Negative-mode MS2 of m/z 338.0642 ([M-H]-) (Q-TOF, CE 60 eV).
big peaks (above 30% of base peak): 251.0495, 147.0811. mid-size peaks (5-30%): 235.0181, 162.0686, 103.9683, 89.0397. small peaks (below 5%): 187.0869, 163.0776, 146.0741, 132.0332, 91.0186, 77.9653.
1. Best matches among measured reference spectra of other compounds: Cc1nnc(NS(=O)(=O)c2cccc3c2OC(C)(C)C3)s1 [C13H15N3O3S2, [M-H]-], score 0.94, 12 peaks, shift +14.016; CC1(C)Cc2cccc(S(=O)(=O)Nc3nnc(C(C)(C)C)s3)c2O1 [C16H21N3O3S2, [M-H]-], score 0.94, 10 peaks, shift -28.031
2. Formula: C14H17N3O3S2
3. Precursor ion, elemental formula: C14H16N3O3S2-
4. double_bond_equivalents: 8
5. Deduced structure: CCc1nnc(NS(=O)(=O)c2cccc3c2OC(C)(C)C3)s1
6. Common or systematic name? N-(5-ethyl-1,3,4-thiadiazol-2-yl)-2,2-dimethyl-2,3-dihydro-1-benzofuran-7-sulfonamide
